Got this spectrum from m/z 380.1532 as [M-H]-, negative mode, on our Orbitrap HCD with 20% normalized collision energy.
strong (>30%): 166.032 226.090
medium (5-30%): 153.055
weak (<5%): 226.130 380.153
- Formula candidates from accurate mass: C17H29F2NO2S2 (-0.8 ppm), C19H27NO5S (-1.4 ppm), C16H25F2NO7 (+1.5 ppm), C17H24ClF4N3 (+2.6 ppm), C16H28FNO6S (-4.4 ppm); 40 CHNOPSFCl formulas within 5 ppm
- Molecular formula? C19H27NO5S
- Main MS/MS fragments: 226.090 C11H16NO2S-, 166.032 C8H8NOS-, 153.055 C8H9O3-
- Functional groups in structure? carboxylic acid, ester, amide, thiophene
- Predicted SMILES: CCc1c(C)sc(NC(=O)C2CCCCC2C(=O)O)c1C(=O)OC(C)C
- Name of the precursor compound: 2-({[4-ethyl-3-(isopropoxycarbonyl)-5-methyl-2-thienyl]amino}carbonyl)cyclohexanecarboxylic acid
